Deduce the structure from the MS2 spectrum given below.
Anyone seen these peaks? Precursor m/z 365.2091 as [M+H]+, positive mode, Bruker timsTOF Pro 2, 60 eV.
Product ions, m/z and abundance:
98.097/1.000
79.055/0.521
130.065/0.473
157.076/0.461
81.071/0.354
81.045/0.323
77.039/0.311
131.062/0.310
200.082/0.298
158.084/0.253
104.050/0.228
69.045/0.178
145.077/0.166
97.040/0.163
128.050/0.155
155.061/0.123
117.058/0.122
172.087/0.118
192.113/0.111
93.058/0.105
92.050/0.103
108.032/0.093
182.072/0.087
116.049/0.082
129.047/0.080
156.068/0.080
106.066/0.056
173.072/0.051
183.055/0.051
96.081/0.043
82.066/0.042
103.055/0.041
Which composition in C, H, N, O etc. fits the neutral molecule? C20H24N6O
Proposed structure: Cc1nn(-c2ccccc2)cc1NC(=O)N1CCC(Cn2cccn2)CC1
